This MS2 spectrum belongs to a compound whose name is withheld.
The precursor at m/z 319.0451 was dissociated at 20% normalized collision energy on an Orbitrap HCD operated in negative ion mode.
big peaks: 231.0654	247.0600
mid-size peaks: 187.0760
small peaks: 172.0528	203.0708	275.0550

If [M-H]- is correct, the neutral compound is 319.0451 + 1.0073 = 320.0524 Da.
43 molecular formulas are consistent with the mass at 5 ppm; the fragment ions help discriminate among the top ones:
C9H19ClFN2O3PS -0.9 ppm, 100%
C13H14F2O5S -2.0 ppm, 100%
C15H12O8 -2.6 ppm, 100%
Equal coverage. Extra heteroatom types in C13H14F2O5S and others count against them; C15H12O8 stands (-2.6 ppm, RDBE 10).
Peak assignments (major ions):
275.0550 C14H11O6-, loss of carbon dioxide (CO2)
247.0600 C13H11O5-, loss of C2O3
231.0654 C13H11O4-, loss of C2O4
187.0760 C12H11O2-, loss of C3O6
Output: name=alternarian acid; formula=C15H12O8; smiles=COc1cc(O)c(C(=O)O)c(-c2c(C)cc(C(=O)O)oc2=O)c1
What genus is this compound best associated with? Alternaria
